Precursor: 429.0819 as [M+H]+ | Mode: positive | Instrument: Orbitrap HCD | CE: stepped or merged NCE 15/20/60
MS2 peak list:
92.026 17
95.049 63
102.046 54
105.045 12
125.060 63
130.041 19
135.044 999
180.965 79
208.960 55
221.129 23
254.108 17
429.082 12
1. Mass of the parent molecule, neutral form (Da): 428.0736
2. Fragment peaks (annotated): 208.960 C9H6BrO+; 180.965 C8H6Br+; 135.044 C8H7O2+; 102.046 C8H6+; 95.049 C6H7O+
3. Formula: C21H21BrN2O3
4. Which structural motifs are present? amide, methoxy, benzene ring, piperazine, aryl bromide
5. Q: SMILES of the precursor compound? c1cc(C=CC(=O)N2CCN(C(=O)c3ccc(OC)cc3)CC2)ccc1Br
